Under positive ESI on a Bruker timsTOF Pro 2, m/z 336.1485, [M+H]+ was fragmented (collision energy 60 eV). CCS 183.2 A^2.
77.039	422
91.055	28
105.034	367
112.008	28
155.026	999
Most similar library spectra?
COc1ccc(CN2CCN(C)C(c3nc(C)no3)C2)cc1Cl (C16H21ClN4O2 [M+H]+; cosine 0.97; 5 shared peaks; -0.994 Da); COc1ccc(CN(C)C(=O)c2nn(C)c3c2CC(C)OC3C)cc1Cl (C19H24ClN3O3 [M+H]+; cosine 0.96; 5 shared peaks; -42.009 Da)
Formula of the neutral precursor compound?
C17H22ClN3O2
Which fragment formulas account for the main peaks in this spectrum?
155.026 C8H8ClO+, 105.034 C7H5O+, 77.039 C6H5+
Do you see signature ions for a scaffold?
91.055 = benzyl/tropylium, 77.039 = phenyl
Rings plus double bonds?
8
What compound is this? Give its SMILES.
COc1ccc(CN2CCCC(c3nnc(C)o3)C2C)cc1Cl
